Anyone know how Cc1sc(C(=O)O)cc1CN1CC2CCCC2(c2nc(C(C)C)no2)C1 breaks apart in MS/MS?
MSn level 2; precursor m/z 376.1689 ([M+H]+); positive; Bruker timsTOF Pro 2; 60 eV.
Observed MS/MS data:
* (155.0164,100%) (C7H7O2S+)
* (127.0216,29%) (C6H7OS+)
* (111.0267,16%) (C6H7S+)
* (109.0112,14%) (C6H5S+)
* (137.0060,14%) (C7H5OS+)
* (77.0392,14%)
* (78.0466,5%) (C6H6+)
* (85.0113,4%) (C4H5S+)
* (99.0268,4%) (C5H7S+)
* (110.0969,3%) (C7H12N+)
* (67.0549,3%) (C5H7+)
